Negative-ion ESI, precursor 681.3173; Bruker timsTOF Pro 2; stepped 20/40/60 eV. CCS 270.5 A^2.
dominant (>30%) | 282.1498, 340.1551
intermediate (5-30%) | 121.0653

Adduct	[2M-H]-
Formula	C20H23NO4
Fragments	340.1551 C20H22NO4-; 282.1498 C18H20NO2-; 121.0653 C8H9O-
Groups	carboxylic acid; amide; benzene ring
Smiles	CCc1cccc(C)c1NC(=O)c1cc(C)c(OCC(=O)O)c(C)c1
